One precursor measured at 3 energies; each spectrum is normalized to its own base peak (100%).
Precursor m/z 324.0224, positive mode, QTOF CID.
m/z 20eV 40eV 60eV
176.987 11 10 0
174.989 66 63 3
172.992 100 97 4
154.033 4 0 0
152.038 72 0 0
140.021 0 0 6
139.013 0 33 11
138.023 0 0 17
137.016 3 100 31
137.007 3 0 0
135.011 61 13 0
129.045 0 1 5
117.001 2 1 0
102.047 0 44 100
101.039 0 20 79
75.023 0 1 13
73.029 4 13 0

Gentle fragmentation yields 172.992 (C8H7Cl2+) as the main ion, while stronger fragmentation makes 102.047 (C8H6+) the main ion.
Q: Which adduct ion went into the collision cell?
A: [M+H]+
Q: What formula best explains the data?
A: C12H15Cl2NO3S
Q: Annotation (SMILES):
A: CC(NC(=O)CCS(C)(=O)=O)c1cccc(Cl)c1Cl
